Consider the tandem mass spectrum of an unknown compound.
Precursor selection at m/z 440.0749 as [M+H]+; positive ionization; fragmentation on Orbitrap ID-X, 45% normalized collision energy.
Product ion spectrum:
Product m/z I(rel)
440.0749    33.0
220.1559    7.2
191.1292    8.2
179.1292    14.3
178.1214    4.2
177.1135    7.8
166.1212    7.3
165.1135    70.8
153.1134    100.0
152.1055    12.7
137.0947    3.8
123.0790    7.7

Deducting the [M+H]+ adduct from the precursor gives 440.0749 - 1.0073 = 439.0676 Da.
Allowing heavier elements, C17H22BrN5O2S fits at -0.3 ppm (RDBE 9).
Formulas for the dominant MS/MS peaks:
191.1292 C10H15N4+, loss of C7H8BrNO2S
179.1292 C9H15N4+, loss of C8H8BrNO2S
165.1135 C8H13N4+, loss of C9H10BrNO2S
153.1134 C7H13N4+, loss of C10H10BrNO2S
152.1055 C7H12N4+, loss of C10H11BrNO2S
Spectrum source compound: Cc1cc(N(C)C)nc(N2CCN(S(=O)(=O)c3ccc(Br)cc3)CC2)n1, C17H22BrN5O2S.
